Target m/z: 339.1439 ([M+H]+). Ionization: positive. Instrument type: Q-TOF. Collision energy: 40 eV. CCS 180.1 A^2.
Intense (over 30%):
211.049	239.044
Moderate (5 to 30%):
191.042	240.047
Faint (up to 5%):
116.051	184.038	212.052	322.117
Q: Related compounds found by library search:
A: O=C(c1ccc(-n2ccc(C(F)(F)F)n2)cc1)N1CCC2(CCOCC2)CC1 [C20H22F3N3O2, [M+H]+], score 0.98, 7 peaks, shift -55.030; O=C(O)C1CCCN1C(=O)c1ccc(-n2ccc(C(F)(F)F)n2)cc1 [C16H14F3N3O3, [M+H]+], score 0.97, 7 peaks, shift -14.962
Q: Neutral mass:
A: 338.1354
Q: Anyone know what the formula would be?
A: C16H17F3N4O
Q: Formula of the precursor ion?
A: C16H18F3N4O+
Q: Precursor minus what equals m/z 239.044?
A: C5H12N2
Q: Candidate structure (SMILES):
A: NC1CCCN(C(=O)c2cccc(-n3nccc3C(F)(F)F)c2)C1
